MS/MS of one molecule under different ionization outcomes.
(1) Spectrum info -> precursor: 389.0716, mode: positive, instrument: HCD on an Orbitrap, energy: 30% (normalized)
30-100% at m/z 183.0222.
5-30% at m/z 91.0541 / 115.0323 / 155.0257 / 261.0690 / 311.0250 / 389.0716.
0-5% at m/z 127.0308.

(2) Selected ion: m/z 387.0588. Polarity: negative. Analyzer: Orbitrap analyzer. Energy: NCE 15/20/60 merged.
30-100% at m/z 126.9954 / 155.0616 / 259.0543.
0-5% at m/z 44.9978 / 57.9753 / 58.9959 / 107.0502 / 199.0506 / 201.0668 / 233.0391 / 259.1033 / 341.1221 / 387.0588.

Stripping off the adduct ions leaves 388.0643 from 389.0716 as [M+H]+, 388.0661 from 387.0588 as [M-H]-.
Elemental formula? C19H17ClN2O3S. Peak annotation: from the [M+H]+ precursor, 311.0250 C13H12ClN2O3S+; 261.0690 C13H13N2O2S+; 183.0222 C7H7N2O2S+; 155.0257 C8H8ClO+; 91.0541 C7H7+. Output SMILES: c1cccc(Cc2c(O)nc(SCCOc3ccc(Cl)cc3)[nH]c2=O)c1. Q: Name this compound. 5-benzyl-2-{[2-(4-chlorophenoxy)ethyl]sulfanyl}-6-hydroxy-4(3H)-pyrimidinone.
